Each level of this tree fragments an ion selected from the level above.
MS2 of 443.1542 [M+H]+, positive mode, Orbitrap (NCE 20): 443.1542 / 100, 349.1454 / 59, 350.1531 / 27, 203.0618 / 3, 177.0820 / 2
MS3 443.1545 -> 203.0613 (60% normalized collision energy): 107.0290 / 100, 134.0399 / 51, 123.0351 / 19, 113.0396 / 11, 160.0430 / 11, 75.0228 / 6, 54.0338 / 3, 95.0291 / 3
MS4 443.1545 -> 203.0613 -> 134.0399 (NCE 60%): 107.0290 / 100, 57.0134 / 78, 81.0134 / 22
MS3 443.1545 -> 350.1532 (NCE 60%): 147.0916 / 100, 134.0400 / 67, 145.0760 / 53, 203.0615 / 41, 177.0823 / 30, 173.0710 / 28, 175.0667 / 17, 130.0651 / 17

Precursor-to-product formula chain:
C22H24FN4O3S+ -(C11H16N2O2S)-> C11H8FN2O+
Which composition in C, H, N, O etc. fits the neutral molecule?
C22H23FN4O3S
Q: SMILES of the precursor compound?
CCS(=O)(=O)N1CCCc2cc(NC(=O)c3cc(-c4ccc(F)cc4)nn3C)ccc21
